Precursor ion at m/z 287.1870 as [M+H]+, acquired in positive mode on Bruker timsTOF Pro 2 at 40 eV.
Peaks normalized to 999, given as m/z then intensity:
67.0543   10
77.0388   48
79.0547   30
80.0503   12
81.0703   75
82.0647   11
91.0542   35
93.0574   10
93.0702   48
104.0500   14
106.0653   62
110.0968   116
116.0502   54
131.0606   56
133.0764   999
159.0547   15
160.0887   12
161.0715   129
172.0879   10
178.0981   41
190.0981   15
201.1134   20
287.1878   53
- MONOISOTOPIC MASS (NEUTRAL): 286.1794
- formula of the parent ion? C16H23N4O+
- Main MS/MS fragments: 161.0715 C9H9N2O+, 133.0764 C8H9N2+, 110.0968 C7H12N+
- What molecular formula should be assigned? C16H22N4O
- What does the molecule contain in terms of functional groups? amide; primary amine; secondary amine; pyridine; pyrrolidine
- Inferred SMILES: NC1CN(C(=O)c2ccc3c(n2)CNCC3)CC12CCC2
- Identified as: 6-(5,6,7,8-tetrahydro-1,7-naphthyridine-2-carbonyl)-6-azaspiro[3.4]octan-8-amine
